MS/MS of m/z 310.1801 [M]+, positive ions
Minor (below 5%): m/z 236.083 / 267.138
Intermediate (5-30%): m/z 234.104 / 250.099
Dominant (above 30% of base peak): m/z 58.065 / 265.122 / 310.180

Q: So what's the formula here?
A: C20H24NO2+
Q: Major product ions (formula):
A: 265.122 C18H17O2+; 250.099 C17H14O2+; 58.065 C3H8N+
Q: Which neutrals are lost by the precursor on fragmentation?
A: C2H7N (dimethylamine or ethylamine) to 265.122
Q: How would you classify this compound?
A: Alkaloids and derivatives > Aporphines
Q: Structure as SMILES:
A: COc1cc2c3c(c1OC)-c1ccccc1CC3[N+](C)(C)CC2
Q: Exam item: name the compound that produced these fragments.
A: N-Methylnuciferine
Q: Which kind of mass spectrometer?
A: Orbitrap ID-X
Q: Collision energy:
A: NCE 30
